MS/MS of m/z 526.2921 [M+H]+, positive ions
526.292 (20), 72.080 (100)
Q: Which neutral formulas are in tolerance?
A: C30H35N7O2 (-0.8 ppm), C32H38F3NO2 (-1.2 ppm), C25H43F4N3S2 (+2.6 ppm); 94 CHNOPSFCl formulas within 5 ppm
Q: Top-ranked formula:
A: C30H35N7O2
Q: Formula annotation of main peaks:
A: 72.080 C4H10N+
Q: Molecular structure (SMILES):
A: C=CC(=O)Nc1cc(Nc2nccc(-c3cn(C4CC4)c4ccccc34)n2)c(OC)cc1N(C)CCN(C)C
Q: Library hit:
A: Almonertinib
Q: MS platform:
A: Orbitrap ID-X
Q: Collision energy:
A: 20% (normalized)
